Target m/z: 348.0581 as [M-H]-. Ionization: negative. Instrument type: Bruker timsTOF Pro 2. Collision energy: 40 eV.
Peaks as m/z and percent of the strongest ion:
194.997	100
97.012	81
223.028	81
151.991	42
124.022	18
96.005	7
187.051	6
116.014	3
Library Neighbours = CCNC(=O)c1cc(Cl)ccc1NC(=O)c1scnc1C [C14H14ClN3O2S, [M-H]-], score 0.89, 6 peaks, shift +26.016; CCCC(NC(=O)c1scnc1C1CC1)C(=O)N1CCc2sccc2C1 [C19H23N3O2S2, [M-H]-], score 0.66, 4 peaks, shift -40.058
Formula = C16H16ClN3O2S
Precursor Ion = C16H15ClN3O2S-
Fragments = 223.028 C10H8ClN2O2-; 194.997 C8H4ClN2O2-; 151.991 C7H3ClNO-
Smiles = CCNC(=O)c1ccc(Cl)cc1NC(=O)c1scnc1C1CC1
